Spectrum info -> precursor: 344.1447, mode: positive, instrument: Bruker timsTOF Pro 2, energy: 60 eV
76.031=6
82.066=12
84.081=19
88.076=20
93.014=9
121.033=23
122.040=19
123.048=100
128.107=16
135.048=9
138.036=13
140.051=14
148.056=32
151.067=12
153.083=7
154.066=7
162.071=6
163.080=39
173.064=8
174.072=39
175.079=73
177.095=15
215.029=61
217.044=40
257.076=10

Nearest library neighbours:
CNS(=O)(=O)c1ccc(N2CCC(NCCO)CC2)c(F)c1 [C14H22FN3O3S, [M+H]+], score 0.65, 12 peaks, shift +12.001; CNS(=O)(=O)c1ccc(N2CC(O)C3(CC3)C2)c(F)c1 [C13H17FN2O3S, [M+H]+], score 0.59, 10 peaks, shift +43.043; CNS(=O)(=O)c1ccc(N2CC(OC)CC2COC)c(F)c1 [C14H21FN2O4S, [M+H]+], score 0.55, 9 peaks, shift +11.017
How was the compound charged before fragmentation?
[M+H]+
Monoisotopic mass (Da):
343.1366
Empirical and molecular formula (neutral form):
C15H22FN3O3S
Substructure-indicative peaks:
84.081 = tetrahydropyridinium (piperidine type)
Can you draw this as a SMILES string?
CNS(=O)(=O)c1ccc(N2CCC3OCCN(C)C3C2)c(F)c1
Any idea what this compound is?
3-fluoro-N-methyl-4-{4-methyl-octahydro-2H-pyrido[4,3-b][1,4]oxazin-6-yl}benzene-1-sulfonamide
